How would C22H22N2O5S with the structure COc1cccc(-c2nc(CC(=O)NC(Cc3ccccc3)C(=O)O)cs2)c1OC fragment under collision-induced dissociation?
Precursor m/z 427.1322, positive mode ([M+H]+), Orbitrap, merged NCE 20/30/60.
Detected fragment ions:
44.979 7
70.995 45
103.054 4
120.081 17
164.071 35
166.086 2
190.032 2
203.040 5
219.035 4
234.058 100
262.053 38
280.064 25
381.127 19
427.132 35
